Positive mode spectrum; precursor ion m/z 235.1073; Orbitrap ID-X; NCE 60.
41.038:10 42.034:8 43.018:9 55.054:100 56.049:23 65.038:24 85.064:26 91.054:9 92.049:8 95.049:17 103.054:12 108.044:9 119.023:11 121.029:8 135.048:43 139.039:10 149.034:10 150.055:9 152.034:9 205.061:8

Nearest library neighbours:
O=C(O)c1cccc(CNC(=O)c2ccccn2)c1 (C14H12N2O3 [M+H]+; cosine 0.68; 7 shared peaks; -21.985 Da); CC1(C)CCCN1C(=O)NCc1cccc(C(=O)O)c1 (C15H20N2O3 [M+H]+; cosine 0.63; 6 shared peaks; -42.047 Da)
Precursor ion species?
[M+H]+
Formulas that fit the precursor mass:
C12H14N2O3 (-1.8 ppm), C7H15ClN6O (+1.9 ppm), C6H15N6O2P (+2.6 ppm); 5 CHNOPSFCl formulas within 5 ppm
Molecular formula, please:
C12H14N2O3
Which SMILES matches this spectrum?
CC(C)(C)Cc1noc2ncc(C(=O)O)cc12
